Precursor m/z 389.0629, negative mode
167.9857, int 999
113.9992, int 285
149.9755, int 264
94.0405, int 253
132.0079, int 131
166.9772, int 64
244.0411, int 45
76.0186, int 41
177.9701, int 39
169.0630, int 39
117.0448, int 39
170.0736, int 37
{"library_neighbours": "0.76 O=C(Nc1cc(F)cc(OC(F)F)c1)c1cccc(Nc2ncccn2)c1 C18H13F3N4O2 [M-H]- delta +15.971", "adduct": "[M-H]-", "candidate_formulas": "C18H13ClF2N4O2 (+1.7 ppm), C14H18ClF3O7 (+2.2 ppm), C23H15FO3S (-6.2 ppm), C13H20ClFO10 (-7.0 ppm), C11H12F2N8O4S (+8.1 ppm); 213 CHNOPSFCl formulas within 10 ppm", "formula": "C18H13ClF2N4O2", "fragments": "167.9857 C7H3ClNO2-, 149.9755 C7HClNO-, 94.0405 C4H4N3-", "smiles": "O=C(Nc1ccc(Cl)c(OC(F)F)c1)c1cccc(Nc2ncccn2)c1", "name": "N-[4-chloro-3-(difluoromethoxy)phenyl]-3-[(pyrimidin-2-yl)amino]benzamide", "instrument": "Bruker timsTOF Pro 2", "collision_energy": "60 eV", "ccs": "194.4"}
